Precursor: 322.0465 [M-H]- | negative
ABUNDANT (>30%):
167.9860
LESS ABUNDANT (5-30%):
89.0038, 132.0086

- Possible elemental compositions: C13H13ClF3NO3 (+0.5 ppm), C9H14F5N3S2 (-3.6 ppm), C19H8F3NO (-6.3 ppm), C11H13Cl2F2N5 (+6.7 ppm), C11H10ClF4N5 (-7.1 ppm); 83 CHNOPSFCl formulas within 10 ppm
- Elemental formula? C13H13ClF3NO3
- Proposed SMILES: O=C(Nc1ccc(OCC(F)(F)F)c(Cl)c1)C1CCCO1
- Instrument: Bruker timsTOF Pro 2
- Energy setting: 60 eV
- CCS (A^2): 170.9
